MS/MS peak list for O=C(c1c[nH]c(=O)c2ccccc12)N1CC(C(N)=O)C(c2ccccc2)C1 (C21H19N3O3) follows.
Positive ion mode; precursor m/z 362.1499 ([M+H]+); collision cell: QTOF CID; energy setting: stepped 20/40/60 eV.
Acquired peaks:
Small peaks: 116.0507 [C8H6N+], 127.0548 [C10H7+], 162.0920 [C10H12NO+], 362.1505 [C21H20N3O3+]. Mid-size peaks: 89.0394 [C7H5+], 117.0705 [C9H9+], 129.0704 [C10H9+], 144.0451 [C9H6NO+], 145.0654 [C10H9O+], 174.0919 [C11H12NO+]. Big peaks: 172.0400 [C10H6NO2+], 191.1189 [C11H15N2O+].
CCS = 187.8
